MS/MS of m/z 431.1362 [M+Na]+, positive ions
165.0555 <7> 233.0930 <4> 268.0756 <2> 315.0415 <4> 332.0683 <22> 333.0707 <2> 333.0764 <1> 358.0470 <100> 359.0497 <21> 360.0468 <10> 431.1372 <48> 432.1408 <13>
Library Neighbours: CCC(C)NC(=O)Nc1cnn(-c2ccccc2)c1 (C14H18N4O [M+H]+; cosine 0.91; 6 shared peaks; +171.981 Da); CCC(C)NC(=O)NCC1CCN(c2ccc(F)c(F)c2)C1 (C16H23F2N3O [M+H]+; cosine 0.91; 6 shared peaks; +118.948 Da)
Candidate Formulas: C18H24N4O5S (+0.6 ppm), C11H24F4N8S2 (-7.8 ppm), C10H27Cl2FN10S (-7.9 ppm); 169 CHNOPSFCl formulas within 10 ppm
Formula: C18H24N4O5S
Groups: amide, imide, methoxy, urea, thioether, benzene ring
Smiles: COc1cc(OC)cc(-c2nnc(SC(C)C(=O)NC(=O)NC(C)(C)C)o2)c1
Instrument: Bruker timsTOF Pro 2
Collision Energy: stepped 20/40/60 eV
Ccs: 212.6
